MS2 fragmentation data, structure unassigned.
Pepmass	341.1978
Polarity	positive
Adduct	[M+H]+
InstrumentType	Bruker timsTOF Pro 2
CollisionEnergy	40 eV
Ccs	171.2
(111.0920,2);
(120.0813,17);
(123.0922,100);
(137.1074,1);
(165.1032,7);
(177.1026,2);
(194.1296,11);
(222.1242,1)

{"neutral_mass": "340.1899", "precursor_ion": "C19H25N4O2+", "fragments": "194.1296 C10H16N3O+, 165.1032 C9H13N2O+, 123.0922 C7H11N2+, 120.0813 C8H10N+", "formula": "C19H24N4O2", "rdbe": "10", "groups": "amide; benzene ring; pyrazole", "smiles": "Cc1nn(C)c(C)c1CCC(=O)NCC(=O)N1CCc2ccccc21"}
